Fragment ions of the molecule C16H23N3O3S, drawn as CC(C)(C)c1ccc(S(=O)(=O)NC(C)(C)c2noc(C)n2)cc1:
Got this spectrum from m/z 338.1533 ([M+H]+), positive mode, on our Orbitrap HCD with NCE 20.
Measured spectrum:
S (30-100%): 125.071 [C6H9N2O+]
M (5-30%): 83.060 [C4H7N2+] 197.063 [C10H13O2S+] 254.121 [C13H20NO2S+]
W (0-5%): 143.082 214.090 [C10H16NO2S+]
